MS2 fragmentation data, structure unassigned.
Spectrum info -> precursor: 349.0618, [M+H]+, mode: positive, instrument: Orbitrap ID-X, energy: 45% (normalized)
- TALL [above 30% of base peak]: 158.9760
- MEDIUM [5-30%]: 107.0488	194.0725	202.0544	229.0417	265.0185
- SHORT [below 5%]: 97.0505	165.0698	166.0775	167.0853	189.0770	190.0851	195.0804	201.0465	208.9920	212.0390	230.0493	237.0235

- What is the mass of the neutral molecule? 348.0545
- Any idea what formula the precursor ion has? C16H15Cl2N4O+
- Fragmentation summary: 265.0185 C14H11Cl2O+; 229.0417 C14H10ClO+; 202.0544 C13H11Cl+; 158.9760 C7H5Cl2+; 107.0488 C7H7O+
- Which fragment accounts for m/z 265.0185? C14H11Cl2O+
- How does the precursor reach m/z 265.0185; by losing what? C2H4N4
- State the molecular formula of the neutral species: C16H14Cl2N4O
- DBE: 11
- Predicted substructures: aniline nitrogen; benzene ring; aryl chloride
- Enter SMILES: Clc1ccc(COc2cccc(CNc3ncn[nH]3)c2)c(Cl)c1
- So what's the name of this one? N-{3-[(2,4-dichlorobenzyl)oxy]benzyl}-1H-1,2,4-triazol-3-amine
